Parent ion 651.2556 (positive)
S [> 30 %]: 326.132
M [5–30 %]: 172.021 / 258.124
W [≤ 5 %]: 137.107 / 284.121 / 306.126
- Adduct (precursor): [2M+H]+
- Best-fit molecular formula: C15H17F2N3O3
- Annotated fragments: 326.132 C15H18F2N3O3+; 258.124 C14H16N3O2+
- Top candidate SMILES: CC(=O)N1CC2CN(C(=O)c3ccc(OC(F)F)nc3)CC2C1
- Instrument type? Bruker timsTOF Pro 2
- Collision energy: 40 eV
- CCS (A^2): 231.4
